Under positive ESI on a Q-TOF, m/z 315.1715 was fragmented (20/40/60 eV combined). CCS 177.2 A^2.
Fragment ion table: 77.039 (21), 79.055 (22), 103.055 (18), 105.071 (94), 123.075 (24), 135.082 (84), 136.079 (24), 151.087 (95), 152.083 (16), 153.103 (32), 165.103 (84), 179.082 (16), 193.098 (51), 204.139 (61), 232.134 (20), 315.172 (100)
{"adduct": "[M+H]+", "fragments": "204.139 C13H18NO+, 193.098 C10H13N2O2+, 165.103 C9H13N2O+, 153.103 C8H13N2O+, 151.087 C8H11N2O+, 135.082 C9H11O+, 105.071 C8H9+, 79.055 C6H7+", "formula": "C18H22N2O3", "rdbe": "9", "smiles": "Cc1ccc(OCC(=O)N2CCCC2c2cc(C)on2)c(C)c1"}
